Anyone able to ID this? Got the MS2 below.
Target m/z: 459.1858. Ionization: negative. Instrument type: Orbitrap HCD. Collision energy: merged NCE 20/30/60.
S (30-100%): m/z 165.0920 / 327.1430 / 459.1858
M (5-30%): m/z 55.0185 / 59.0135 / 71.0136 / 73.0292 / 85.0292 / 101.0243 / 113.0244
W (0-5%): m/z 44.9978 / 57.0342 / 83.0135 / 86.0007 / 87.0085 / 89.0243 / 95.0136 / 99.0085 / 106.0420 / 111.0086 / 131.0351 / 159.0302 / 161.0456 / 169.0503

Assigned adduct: [M-H]-. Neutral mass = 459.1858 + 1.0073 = 460.1931 Da.
Formula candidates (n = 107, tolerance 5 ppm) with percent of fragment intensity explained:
C22H33FO7S -0.1 ppm, 100%
C18H24N10O5 -0.1 ppm, 100%
C14H29FN6O10 +0.3 ppm, 100%
C21H32O11 -3.0 ppm, 100%
Coverage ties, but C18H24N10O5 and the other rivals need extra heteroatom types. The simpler C21H32O11 is right (-3.0 ppm; RDBE 6).
Identify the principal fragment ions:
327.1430 C16H23O7-, loss of an anhydropentose (C5H8O4)
165.0920 C10H13O2-, loss of C11H18O9
113.0244 C5H5O3-, loss of C16H26O8; hexuronic-acid or hexose ring fragment
101.0243 C4H5O3-, loss of C17H26O8
85.0292 C4H5O2-, loss of C17H26O9
73.0292 C3H5O2-, loss of C18H26O9
71.0136 C3H3O2-, loss of C18H28O9
59.0135 C2H3O2-, loss of C19H28O9; acetate or sugar cross-ring ion
55.0185 C3H3O-, loss of C18H28O10
Proposed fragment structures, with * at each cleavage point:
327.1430 *OCC1OC(OC(C)CCc2ccc(O)cc2)C(O)C(O)C1O
165.0920 *OC(C)CCc1ccc(O)cc1
101.0243 *C1OC(*)C(O)C1O
73.0292 *C(O)C(*)CO
Identified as 6''-Arabinosylrhododendrin (C21H32O11); SMILES: CC(CCc1ccc(O)cc1)OC1OC(COC2OC(CO)C(O)C2O)C(O)C(O)C1O
Which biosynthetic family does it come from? Shikimates and Phenylpropanoids / Phenylethanoids (C6-C2) / Phenylethanoids
Typical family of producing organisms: Betulaceae
